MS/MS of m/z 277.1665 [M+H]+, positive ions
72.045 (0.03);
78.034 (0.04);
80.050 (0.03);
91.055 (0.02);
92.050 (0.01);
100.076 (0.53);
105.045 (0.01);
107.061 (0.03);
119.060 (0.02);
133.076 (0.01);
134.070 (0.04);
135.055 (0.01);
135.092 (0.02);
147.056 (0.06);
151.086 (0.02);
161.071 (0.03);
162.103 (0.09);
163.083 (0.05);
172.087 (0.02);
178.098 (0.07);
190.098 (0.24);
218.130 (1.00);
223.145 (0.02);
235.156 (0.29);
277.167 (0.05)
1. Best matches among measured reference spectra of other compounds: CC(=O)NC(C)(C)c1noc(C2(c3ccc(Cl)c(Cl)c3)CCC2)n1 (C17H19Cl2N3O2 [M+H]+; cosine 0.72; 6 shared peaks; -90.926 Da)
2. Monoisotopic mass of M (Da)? 276.1586
3. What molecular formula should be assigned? C14H20N4O2
4. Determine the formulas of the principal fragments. 235.156 C12H19N4O+; 218.130 C12H16N3O+; 100.076 C5H10NO+
5. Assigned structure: CCc1nn(CCCNC(C)=O)c(=O)c(C#N)c1CC
6. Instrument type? Bruker timsTOF Pro 2
7. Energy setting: 20/40/60 eV combined
8. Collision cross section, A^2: 169.1
